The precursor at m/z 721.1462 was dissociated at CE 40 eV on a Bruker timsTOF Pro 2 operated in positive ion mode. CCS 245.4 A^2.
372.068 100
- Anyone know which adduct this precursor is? [2M+Na]+
- Monoisotopic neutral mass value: 349.0784
- What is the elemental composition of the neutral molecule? C17H16FNO4S
